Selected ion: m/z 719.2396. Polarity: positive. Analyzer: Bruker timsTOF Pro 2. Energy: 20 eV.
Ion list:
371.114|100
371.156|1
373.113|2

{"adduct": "[2M+Na]+", "neutral_mass": "348.1241", "formula": "C18H21ClN2O3"}
